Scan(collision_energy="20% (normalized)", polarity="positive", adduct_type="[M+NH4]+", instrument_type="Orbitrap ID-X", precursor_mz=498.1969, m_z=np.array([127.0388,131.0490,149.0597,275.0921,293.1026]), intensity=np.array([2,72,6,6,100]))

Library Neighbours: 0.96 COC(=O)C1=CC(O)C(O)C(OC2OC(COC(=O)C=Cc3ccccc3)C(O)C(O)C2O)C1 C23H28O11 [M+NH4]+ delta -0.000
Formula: C23H28O11
Class: Lipids and lipid-like molecules > Fatty Acyls > Fatty acyl glycosides
Groups: ester; alcohol; methoxy; glycoside; benzene ring
Smiles: c1(C=CC(=O)OC2C(OC3CC(C(=O)OC)=CC(O)C3O)OC(CO)C(O)C2O)ccccc1
